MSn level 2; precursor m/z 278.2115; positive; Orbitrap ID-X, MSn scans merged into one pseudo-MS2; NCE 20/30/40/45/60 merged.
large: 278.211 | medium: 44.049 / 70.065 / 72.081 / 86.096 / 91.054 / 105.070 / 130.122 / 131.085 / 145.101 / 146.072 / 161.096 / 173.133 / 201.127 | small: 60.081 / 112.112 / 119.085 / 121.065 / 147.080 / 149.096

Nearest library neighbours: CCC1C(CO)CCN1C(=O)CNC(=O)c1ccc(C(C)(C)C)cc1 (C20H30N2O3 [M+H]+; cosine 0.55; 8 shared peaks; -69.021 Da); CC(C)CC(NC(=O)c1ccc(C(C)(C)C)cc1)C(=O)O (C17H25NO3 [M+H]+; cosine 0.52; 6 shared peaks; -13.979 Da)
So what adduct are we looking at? [M+H]+
Possible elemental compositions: C17H27NO2 (+0.2 ppm), C10H27N7S (-2.3 ppm), C12H28ClN5 (+3.2 ppm), C14H28FNO3 (-4.0 ppm)
Which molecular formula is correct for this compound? C17H27NO2
What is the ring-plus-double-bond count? 5
So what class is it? Indanes
Structure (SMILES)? Cc1ccc(OCC(O)C(C)NC(C)C)c2c1CCC2
Name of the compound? Zenidolol
